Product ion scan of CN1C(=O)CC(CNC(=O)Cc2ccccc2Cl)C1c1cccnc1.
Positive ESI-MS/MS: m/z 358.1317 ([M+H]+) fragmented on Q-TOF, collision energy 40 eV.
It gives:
  92.050 = 129 C6H6N+
  118.066 = 163 C8H8N+
  119.073 = 55 C8H9N+
  120.081 = 34 C8H10N+
  125.016 = 1000 C7H6Cl+
  130.066 = 84 C9H8N+
  132.082 = 107 C9H10N+
  146.061 = 318 C9H8NO+
  175.087 = 259 C10H11N2O+
  177.103 = 823 C10H13N2O+
  189.103 = 50 C11H13N2O+
  206.130 = 185 C11H16N3O+
Collision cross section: 182.7
